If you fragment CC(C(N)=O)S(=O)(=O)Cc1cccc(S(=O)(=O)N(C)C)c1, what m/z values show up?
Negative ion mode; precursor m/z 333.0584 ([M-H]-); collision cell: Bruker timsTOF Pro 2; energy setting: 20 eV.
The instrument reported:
strong (>30%): 134.9999 [C3H5NO3S-] 226.0542 [C10H12NO3S-] 226.0904 269.0968 333.0587 [C12H17N2O5S2-]
medium (5-30%): 116.9896 [C3H3NO2S-] 182.0402 [C9H10O2S-] 290.0526 [C11H16NO4S2-]
weak (<5%): 108.0119 [C2H6NO2S-]
